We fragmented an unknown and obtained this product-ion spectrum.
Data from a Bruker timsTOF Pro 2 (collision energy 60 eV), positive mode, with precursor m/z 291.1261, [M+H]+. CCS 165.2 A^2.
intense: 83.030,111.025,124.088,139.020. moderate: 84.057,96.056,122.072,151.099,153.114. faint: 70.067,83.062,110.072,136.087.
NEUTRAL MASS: 290.1179
PRECURSOR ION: C14H16FN4O2+
FRAGMENTS: 139.020 C7H4FO2+, 111.025 C6H4FO+, 96.056 C4H6N3+, 84.057 C3H6N3+, 83.030 C5H4F+
FORMULA: C14H15FN4O2
RDBE: 9
GROUPS: amide, phenol, benzene ring, pyrrolidine, aryl fluoride
SMILES: n1[nH]c(C)nc1C1CCN(C(=O)c2ccc(F)cc2O)C1
